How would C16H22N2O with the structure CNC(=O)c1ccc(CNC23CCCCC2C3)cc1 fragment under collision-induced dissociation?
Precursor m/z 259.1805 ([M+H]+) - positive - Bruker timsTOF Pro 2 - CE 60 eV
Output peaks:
mz = [77.0391, 79.0544, 89.0390, 90.0465, 91.0544, 95.0855, 105.0579, 107.0497, 118.0418, 118.0655, 119.0734, 120.0813]
rel_int = [18, 5, 19, 28, 25, 3, 8, 10, 7, 4, 11, 100]
